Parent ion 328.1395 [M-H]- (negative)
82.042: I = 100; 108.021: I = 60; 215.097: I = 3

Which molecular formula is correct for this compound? C14H18F3N5O
Deduced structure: N#CCCn1ccc(NC(=O)NC(C2CCCC2)C(F)(F)F)n1
So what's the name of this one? 3-[1-(2-cyanoethyl)-1H-pyrazol-3-yl]-1-(1-cyclopentyl-2,2,2-trifluoroethyl)urea
MS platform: Bruker timsTOF Pro 2
CE: 40 eV
Collision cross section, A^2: 178.8
